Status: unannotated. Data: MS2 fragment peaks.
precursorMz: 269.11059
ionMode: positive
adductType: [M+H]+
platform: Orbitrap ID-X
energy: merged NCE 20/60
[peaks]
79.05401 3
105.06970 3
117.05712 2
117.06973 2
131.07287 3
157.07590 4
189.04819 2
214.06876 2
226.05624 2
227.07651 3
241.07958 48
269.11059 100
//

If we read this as [M+H]+, the neutral should be 269.11059 - 1.0073 = 268.1033 Da.
Only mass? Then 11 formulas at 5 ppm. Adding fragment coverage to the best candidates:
C8H12N8O3 +0.3 ppm, 88%
C16H16N2S -0.4 ppm, 100%
C6H14F2N8S +1.1 ppm, 100%
C13H17FN2OS -4.7 ppm, 95%
Fragment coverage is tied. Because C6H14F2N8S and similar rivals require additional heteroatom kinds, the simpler C16H16N2S is chosen (-0.4 ppm; RDBE 10).
Going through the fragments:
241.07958 C14H13N2S+, loss of ethylene (C2H4)
79.05401 C6H7+, loss of C10H10N2S
Proposed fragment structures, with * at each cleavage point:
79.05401 *c1ccc(*)cc1
The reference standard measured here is Pifithrin-Beta, C16H16N2S, Cc1ccc(-c2cn3c4c(sc3n2)CCCC4)cc1.
